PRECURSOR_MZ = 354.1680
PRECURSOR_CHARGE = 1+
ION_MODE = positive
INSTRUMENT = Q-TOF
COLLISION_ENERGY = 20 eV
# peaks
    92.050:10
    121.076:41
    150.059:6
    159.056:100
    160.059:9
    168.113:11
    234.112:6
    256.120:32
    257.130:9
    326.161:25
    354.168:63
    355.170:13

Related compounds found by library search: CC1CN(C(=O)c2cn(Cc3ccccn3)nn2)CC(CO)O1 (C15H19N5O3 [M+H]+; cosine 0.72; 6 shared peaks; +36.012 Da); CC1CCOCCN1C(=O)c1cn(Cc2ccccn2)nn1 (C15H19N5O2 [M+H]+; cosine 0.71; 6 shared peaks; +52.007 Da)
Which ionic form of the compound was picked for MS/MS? [M+H]+
Give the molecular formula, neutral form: C17H19N7O2
Resolved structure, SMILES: O=C(Nc1cnn(CC2CCCO2)c1)c1cn(Cc2ccccn2)nn1
